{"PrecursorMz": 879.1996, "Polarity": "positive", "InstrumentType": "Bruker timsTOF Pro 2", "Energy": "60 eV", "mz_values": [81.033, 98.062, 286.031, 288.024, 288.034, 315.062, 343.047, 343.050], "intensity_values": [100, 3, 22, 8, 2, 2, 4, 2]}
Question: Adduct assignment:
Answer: [2M+H]+
Question: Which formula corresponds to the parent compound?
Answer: C19H22ClN3O5S
Question: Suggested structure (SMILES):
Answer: O=C(CNC(=O)c1cc(S(=O)(=O)N2CCCCC2)ccc1Cl)NCc1ccco1
